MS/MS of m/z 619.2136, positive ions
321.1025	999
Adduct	[2M+Na]+
Formula	C17H15FN2O2
Precursor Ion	C34H30F2N4NaO4+
Rdbe	11
Instrument	Bruker timsTOF Pro 2
Collision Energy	20/40/60 eV combined
Ccs	233.2
